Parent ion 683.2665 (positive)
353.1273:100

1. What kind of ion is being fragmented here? [2M+Na]+
2. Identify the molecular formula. C18H19FN2O3
3. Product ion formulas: 353.1273 C18H19FN2NaO3+
4. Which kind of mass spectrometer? Bruker timsTOF Pro 2
5. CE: 40 eV
6. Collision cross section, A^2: 242.1
